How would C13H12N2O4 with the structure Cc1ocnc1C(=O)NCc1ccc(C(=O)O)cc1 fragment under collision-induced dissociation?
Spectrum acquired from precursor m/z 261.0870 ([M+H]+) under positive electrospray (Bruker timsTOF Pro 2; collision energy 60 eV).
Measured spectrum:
77.0390|486 (C6H5+)
79.0545|68 (C6H7+)
89.0392|31 (C7H5+)
107.0496|1000 (C7H7O+)
110.0237|27 (C5H4NO2+)
135.0442|35 (C8H7O2+)
CCS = 159.5
